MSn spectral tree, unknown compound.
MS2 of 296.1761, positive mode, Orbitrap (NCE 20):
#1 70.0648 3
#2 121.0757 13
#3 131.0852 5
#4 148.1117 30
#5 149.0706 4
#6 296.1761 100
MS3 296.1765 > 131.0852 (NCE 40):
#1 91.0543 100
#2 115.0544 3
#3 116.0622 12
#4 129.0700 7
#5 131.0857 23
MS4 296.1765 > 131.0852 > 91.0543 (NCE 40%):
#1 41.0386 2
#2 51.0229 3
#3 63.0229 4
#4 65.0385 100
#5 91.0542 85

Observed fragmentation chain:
C18H22N3O+ -(C8H11N3O)-> C10H11+ -(C3H4)-> C7H7+
Q: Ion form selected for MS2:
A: [M+H]+
Q: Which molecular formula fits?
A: C18H21N3O
Q: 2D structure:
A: c1ccc(C2CCCN2C(=O)C2CCc3[nH]ncc3C2)cc1
